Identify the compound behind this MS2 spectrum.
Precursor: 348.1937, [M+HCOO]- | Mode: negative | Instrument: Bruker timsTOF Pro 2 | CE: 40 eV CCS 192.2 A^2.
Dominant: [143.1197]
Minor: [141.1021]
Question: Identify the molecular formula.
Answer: C17H25N3O2
Question: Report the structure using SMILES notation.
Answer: CC(C)(C)C(=O)NCCNC(=O)NC1Cc2ccccc2C1
Question: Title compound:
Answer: N-(2-{[(2,3-dihydro-1H-inden-2-yl)carbamoyl]amino}ethyl)-2,2-dimethylpropanamide
